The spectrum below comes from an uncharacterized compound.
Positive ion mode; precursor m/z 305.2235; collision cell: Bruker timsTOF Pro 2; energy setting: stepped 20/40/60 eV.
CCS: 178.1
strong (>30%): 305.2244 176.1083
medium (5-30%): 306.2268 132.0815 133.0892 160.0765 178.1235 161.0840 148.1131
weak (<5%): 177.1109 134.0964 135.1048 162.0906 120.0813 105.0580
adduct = [M+H]+
precursor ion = C18H29N2O2+
fragments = 176.1083 C11H14NO+, 133.0892 C9H11N+, 132.0815 C9H10N+
formula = C18H28N2O2
rdbe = 6
smiles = C(C)c1nc(C(C)C)ccc1C(=O)N1CCCC(C)(O)CC1
